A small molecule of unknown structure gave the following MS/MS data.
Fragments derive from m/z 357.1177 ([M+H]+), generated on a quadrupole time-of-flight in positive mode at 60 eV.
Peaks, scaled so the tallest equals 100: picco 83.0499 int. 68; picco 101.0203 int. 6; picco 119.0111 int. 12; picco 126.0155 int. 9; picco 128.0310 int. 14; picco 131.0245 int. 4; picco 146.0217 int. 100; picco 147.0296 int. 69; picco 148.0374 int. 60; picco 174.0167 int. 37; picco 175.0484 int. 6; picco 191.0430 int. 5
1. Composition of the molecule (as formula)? C15H15F3N4O3
2. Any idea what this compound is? N-{[(2S,3S)-2-(3-methyl-1,2,4-oxadiazol-5-yl)oxolan-3-yl]methyl}-3-(trifluoromethyl)pyridine-4-carboxamide
3. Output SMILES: Cc1noc(C2OCCC2CNC(=O)c2ccncc2C(F)(F)F)n1
